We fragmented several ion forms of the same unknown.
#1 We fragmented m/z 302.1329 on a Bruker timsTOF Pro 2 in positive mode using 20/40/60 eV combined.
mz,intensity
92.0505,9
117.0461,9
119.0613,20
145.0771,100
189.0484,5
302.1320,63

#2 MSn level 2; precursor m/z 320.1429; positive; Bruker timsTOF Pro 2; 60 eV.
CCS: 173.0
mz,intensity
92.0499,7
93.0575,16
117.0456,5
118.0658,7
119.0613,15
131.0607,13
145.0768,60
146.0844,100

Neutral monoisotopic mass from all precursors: 319.1362 from 302.1329 as [M+H-H2O]+; 319.1356 from 320.1429 as [M+H]+.
What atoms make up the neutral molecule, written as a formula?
C16H21N3O2S
Annotated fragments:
from the [M+H]+ precursor, 146.0844 C9H10N2+; 145.0768 C9H9N2+; 131.0607 C8H7N2+; 119.0613 C7H7N2+; 93.0575 C6H7N+
Write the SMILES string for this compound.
CCN(C(=O)CS(=O)Cc1cn2c(C)cccc2n1)C1CC1
Assigned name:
N-cyclopropyl-N-ethyl-2-({5-methylimidazo[1,2-a]pyridin-2-yl}methanesulfinyl)acetamide
